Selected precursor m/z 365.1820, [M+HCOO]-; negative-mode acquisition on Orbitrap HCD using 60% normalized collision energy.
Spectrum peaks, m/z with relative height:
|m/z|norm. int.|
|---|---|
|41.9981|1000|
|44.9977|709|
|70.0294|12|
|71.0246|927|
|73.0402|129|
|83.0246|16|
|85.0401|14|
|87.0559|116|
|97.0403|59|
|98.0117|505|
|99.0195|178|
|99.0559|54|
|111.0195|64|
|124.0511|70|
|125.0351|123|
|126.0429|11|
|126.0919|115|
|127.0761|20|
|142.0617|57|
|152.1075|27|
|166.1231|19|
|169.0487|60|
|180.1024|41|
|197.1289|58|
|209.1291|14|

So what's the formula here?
C16H24N4O3
Write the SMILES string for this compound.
CC(NC(=O)C1CCCCC1)C(=O)NCc1nc(C2CC2)no1
What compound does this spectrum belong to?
2-(cyclohexylformamido)-N-[(3-cyclopropyl-1,2,4-oxadiazol-5-yl)methyl]propanamide
